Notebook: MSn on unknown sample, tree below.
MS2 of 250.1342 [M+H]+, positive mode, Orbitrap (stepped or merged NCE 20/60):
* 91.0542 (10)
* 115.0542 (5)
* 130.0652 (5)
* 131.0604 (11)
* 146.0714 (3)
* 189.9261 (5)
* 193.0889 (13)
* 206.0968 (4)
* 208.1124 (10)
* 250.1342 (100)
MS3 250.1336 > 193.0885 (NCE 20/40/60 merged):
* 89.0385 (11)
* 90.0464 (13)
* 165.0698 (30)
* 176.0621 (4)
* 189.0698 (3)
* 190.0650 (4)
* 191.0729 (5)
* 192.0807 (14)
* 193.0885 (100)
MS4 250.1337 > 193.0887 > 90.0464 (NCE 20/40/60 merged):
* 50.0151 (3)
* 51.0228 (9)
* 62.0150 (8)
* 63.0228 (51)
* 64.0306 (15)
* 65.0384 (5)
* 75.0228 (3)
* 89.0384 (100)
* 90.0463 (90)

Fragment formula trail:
C16H16N3+ -(C2H5N2)-> C14H11N+ -(C7H5N)-> C7H6+
1. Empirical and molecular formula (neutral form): C16H15N3
2. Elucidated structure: NC1=NCC2c3ccccc3Cc3ccccc3N12
3. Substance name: epinastine
